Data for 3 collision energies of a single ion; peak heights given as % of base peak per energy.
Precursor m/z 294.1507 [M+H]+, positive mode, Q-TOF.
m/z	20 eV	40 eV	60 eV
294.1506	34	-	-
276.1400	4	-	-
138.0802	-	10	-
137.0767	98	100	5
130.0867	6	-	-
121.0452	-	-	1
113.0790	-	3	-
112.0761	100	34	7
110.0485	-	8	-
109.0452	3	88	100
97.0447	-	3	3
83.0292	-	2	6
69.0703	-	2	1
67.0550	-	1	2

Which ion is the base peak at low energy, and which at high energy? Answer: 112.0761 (C6H10NO+) and 109.0452 (C7H6F+), respectively.
{"formula": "C16H20FNO3", "smiles": "CC(C)(C(=O)NC1CCC(C(=O)O)C1)c1cccc(F)c1", "name": "3-[2-(3-fluorophenyl)-2-methylpropanamido]cyclopentane-1-carboxylic acid"}
